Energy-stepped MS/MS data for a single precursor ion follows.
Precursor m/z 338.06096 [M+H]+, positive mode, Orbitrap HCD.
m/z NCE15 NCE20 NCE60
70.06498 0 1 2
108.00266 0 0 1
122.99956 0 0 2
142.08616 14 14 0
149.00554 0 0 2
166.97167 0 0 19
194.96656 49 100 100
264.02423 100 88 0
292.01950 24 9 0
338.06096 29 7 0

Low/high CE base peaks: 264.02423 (C13H11ClNOS+) / 194.96656 (C9H4ClOS+).
What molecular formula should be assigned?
C16H16ClNO3S
Compound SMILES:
CCOC(=O)C1CCCN1C(=O)c1sc2ccccc2c1Cl
Annotated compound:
ethyl 1-[(3-chloro-1-benzothien-2-yl)carbonyl]-2-pyrrolidinecarboxylate
